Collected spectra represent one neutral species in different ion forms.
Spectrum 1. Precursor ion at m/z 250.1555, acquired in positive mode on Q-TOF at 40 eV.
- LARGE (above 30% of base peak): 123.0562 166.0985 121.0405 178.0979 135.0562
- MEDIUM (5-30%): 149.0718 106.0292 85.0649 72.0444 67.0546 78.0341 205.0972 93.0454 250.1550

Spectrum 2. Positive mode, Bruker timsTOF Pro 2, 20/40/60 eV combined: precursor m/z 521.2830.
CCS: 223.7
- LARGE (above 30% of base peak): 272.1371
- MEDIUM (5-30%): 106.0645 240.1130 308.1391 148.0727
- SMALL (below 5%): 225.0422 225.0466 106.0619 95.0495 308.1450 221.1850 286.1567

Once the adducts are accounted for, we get 249.1482 from 250.1555 as [M+H]+, 249.1469 from 521.2830 as [2M+Na]+.
1. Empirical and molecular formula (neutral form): C13H19N3O2
2. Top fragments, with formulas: from the [M+H]+ precursor, 178.0979 C9H12N3O+, 166.0985 C8H12N3O+, 135.0562 C7H7N2O+, 123.0562 C6H7N2O+, 121.0405 C6H5N2O+
3. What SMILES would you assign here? CN(C)C(=O)c1ccc(NCC2CCCO2)nc1
